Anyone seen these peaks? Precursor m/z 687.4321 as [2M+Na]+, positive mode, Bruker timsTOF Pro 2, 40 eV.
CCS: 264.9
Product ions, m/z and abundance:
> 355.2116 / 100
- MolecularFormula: C18H28N4O2
- Assign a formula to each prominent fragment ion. 355.2116 C18H28N4NaO2+
